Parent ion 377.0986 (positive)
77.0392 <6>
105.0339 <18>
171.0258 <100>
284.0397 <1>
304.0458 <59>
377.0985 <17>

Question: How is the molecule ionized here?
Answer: [M+H]+
Question: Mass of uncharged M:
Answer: 376.0904
Question: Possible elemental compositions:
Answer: C21H16F4S (+1.2 ppm), C15H18F2N2O5S (+2.3 ppm), C11H12ClF3N10 (+7.0 ppm), C16H9FN10O (-8.4 ppm); 154 CHNOPSFCl formulas within 10 ppm
Question: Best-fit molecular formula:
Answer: C15H18F2N2O5S
Question: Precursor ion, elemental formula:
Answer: C15H19F2N2O5S+
Question: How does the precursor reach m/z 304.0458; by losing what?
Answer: C3H7NO
Question: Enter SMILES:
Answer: c12cccc(CN3CCS(=O)(=O)CC3CC(=O)NC)c1OC(F)(F)O2
Question: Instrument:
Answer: Bruker timsTOF Pro 2
Question: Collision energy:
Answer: stepped 20/40/60 eV
Question: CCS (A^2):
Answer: 179.3
